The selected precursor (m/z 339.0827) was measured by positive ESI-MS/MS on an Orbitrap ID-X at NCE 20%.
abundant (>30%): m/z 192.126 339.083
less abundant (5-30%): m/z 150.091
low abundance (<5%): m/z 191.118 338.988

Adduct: [M+H]+
Formula: C15H18N2O3S2
Groups: methoxy, aniline nitrogen, sulfonamide, benzene ring, piperazine, thiophene
Smiles: COc1ccccc1N1CCN(S(=O)(=O)c2cccs2)CC1
